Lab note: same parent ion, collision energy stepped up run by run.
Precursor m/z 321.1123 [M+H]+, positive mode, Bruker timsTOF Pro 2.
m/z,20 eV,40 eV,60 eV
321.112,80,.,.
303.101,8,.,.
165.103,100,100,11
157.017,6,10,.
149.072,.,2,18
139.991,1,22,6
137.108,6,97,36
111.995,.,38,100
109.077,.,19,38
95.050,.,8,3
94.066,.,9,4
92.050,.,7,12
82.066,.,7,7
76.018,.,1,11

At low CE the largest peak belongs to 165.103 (C9H13N2O+); by high CE, 111.995 (C5H3ClN+) is largest.
Fragment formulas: 165.103 C9H13N2O+, 157.017 C6H6ClN2O+, 139.991 C6H3ClNO+, 137.108 C8H13N2+, 111.995 C5H3ClN+, 109.077 C6H9N2+, 76.018 C5H2N+
Give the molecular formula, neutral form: C15H17ClN4O2
Any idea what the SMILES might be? CCc1n[nH]c(=O)c(CNC(=O)c2ncccc2Cl)c1CC
